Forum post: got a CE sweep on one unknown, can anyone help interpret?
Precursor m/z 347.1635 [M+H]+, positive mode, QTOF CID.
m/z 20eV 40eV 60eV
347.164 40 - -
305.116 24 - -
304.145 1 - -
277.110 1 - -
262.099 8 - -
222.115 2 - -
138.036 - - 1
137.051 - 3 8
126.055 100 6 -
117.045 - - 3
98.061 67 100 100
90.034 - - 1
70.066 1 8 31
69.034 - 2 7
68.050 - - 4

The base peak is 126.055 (C6H8NO2+) when the collision energy is low and 98.061 (C5H8NO+) when it is high.
Can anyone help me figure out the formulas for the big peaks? 305.116 C13H14FN6O2+; 126.055 C6H8NO2+; 98.061 C5H8NO+; 70.066 C4H8N+
Assigned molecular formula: C16H19FN6O2
Translate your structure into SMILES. CC(C)n1nnnc1-c1ccc(NC(=O)CN2CCCC2=O)cc1F
What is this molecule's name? N-{3-fluoro-4-[1-(propan-2-yl)-1H-1,2,3,4-tetrazol-5-yl]phenyl}-2-(2-oxopyrrolidin-1-yl)acetamide
